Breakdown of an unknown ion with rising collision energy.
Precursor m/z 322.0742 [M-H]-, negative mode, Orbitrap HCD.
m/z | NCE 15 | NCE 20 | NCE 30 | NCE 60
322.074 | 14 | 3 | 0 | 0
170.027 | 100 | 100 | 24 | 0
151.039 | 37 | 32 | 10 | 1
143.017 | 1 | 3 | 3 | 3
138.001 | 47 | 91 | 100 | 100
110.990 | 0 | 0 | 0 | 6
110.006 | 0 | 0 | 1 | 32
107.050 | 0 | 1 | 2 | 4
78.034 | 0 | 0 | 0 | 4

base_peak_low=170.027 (C7H8NO2S-); base_peak_high=138.001 (C6H4NOS-)
Fragments	170.027 C7H8NO2S-; 151.039 C8H7O3-; 138.001 C6H4NOS-; 110.006 C5H4NS-
Formula	C15H17NO5S
Smiles	COC(=O)c1cc(C)sc1NC(=O)C1CC=CCC1C(=O)O
